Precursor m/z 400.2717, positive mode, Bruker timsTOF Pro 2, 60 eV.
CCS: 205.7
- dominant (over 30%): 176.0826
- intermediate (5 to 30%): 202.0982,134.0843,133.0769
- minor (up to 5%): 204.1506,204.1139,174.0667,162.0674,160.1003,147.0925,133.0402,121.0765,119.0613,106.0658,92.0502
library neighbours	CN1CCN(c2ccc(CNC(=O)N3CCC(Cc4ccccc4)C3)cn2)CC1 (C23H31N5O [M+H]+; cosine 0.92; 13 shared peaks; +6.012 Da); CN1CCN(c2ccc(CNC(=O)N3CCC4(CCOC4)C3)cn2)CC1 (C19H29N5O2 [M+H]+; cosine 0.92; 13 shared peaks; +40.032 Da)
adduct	[M+H]+
candidate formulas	C22H33N5O2 (+2.5 ppm), C18H39ClFN3O3 (-4.9 ppm), C27H33N3 (-7.6 ppm); 32 CHNOPSFCl formulas within 10 ppm
formula	C22H33N5O2
fragments	202.0982 C11H12N3O+; 176.0826 C9H10N3O+; 134.0843 C8H10N2+; 133.0769 C8H9N2+
smiles	CCN1CCN(c2ccc(CNC(=O)N3CC4(CCC4)C4COCC43)cn2)CC1
